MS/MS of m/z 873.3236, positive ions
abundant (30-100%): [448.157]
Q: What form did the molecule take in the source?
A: [2M+Na]+
Q: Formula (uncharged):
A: C19H22F3N5O3
Q: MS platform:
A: Bruker timsTOF Pro 2
Q: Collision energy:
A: 20 eV
Q: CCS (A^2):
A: 272.3
